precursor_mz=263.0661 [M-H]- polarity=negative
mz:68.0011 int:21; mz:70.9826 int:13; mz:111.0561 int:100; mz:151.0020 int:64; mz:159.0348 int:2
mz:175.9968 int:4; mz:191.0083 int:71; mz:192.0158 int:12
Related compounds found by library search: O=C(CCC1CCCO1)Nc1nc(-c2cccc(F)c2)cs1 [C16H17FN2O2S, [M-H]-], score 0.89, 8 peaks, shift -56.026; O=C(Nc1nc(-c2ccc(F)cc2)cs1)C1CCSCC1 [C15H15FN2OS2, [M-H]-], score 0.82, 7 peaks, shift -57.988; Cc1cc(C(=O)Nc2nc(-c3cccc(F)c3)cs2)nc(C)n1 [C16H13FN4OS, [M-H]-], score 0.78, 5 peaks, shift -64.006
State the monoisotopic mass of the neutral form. 264.0733
Give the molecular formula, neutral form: C13H13FN2OS
Peak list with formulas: 192.0158 C9H5FN2S-, 191.0083 C9H4FN2S-, 175.9968 C9H3FNS-
Functional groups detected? amide, benzene ring, thiazole, aryl fluoride
SMILES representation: CC(C)C(=O)Nc1nc(-c2ccc(F)cc2)cs1
Which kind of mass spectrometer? Bruker timsTOF Pro 2
CE: 60 eV
CCS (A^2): 161.6
